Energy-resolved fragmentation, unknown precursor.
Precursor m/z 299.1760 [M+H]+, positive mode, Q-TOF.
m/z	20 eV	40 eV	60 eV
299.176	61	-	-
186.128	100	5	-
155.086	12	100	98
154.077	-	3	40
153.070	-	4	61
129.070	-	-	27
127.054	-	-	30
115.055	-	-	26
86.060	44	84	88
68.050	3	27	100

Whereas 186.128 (C13H16N+) is the most intense fragment under gentle conditions, 68.050 (C4H6N+) prevails under harsh ones.
1. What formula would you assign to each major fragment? 186.128 C13H16N+; 155.086 C12H11+; 154.077 C12H10+; 153.070 C12H9+; 129.070 C10H9+; 127.054 C10H7+; 86.060 C4H8NO+; 68.050 C4H6N+
2. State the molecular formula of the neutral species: C18H22N2O2
3. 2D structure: CN(CCc1cccc2ccccc12)C(=O)C1CC(O)CN1
